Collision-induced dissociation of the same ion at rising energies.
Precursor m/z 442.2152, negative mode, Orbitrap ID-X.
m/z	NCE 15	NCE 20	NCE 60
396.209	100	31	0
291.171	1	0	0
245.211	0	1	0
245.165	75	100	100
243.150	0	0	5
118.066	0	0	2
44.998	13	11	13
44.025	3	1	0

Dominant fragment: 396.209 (C23H27FN3O2-) at low energy, 245.165 (C15H21N2O-) at high energy.
adduct	[M+HCOO]-
fragments	396.209 C23H27FN3O2-, 245.165 C15H21N2O-
formula	C23H28FN3O2
name	N1-(3-FLUORO-4-METHYLPHENYL)-4-METHYL-N4-[(4-METHYLPHENYL)METHYL]PIPERIDINE-1,4-DICARBOXAMIDE
smiles	Cc1ccc(CNC(=O)C2(C)CCN(C(=O)Nc3ccc(C)c(F)c3)CC2)cc1
